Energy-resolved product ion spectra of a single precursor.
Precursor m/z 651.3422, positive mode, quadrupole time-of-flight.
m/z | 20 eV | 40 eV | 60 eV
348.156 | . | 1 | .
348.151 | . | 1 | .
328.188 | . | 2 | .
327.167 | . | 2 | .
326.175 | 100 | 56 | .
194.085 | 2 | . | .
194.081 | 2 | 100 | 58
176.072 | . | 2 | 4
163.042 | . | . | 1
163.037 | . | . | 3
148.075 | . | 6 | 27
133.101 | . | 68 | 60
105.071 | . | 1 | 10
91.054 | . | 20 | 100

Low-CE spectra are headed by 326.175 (C20H24NO3+); high-CE spectra are headed by 91.054 (C7H7+).
Adduct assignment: [2M+H]+. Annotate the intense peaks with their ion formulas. 326.175 C20H24NO3+; 194.081 C10H12NO3+; 148.075 C9H10NO+; 133.101 C10H13+; 91.054 C7H7+. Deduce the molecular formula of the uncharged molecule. C20H23NO3. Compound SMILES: CC(C)C(c1ccccc1)N(C)C(=O)c1cccc(CC(=O)O)c1.
